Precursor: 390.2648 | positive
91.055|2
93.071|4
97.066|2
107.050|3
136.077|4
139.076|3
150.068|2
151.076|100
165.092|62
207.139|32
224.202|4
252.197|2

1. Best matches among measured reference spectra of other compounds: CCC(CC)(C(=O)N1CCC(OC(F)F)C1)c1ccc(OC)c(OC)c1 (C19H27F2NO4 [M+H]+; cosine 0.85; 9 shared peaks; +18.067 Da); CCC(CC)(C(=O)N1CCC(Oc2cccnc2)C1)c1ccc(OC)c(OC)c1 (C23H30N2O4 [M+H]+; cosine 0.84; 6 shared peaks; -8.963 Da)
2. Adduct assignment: [M+H]+
3. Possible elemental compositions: C23H35NO4 (+2.4 ppm), C13H34ClF2N9 (-4.8 ppm), C23H36ClN3 (-5.8 ppm), C20H39NO4S (-6.3 ppm), C21H34F3NO2 (+8.6 ppm); 25 CHNOPSFCl formulas within 10 ppm
4. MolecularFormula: C23H35NO4
5. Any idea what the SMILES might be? CCOC1CC2(CCN(C(=O)C(CC)(CC)c3ccc(OC)c(OC)c3)C2)C1
6. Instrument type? Bruker timsTOF Pro 2
7. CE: 40 eV
8. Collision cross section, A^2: 194.3
